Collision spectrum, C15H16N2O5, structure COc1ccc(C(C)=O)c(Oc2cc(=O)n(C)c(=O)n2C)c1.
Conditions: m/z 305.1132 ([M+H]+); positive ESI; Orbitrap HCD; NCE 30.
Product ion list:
+++ (>30%) | 305.1133 [C15H17N2O5+], 287.1031 [C15H15N2O4+], 230.0814, 206.0812, 151.0389 [C8H7O3+], 149.0596 [C9H9O2+], 82.0286
++ (5-30%) | 181.0608
